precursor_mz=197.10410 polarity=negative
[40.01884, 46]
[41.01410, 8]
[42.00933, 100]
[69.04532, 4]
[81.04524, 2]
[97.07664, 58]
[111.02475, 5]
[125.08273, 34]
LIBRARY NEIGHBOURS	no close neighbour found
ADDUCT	[M-H]-
NEUTRAL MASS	198.1117
FORMULA	C8H14N4O2
FRAGMENTS	125.08273 C5H9N4-
RDBE	4
SMILES	CC(C(=O)O)n1nnnc1C(C)(C)C
NAME	2-(5-tert-butyl-1H-1,2,3,4-tetrazol-1-yl)propanoic acid
INSTRUMENT	Orbitrap ID-X
COLLISION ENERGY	NCE 60%
